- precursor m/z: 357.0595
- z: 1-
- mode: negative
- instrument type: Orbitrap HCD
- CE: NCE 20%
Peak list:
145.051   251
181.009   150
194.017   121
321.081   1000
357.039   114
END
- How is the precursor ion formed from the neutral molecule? [M+Cl]-
- What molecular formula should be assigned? C17H14N4OS
- What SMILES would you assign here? c1coc(C(CNc2ncnc3ncccc23)c2ccsc2)c1
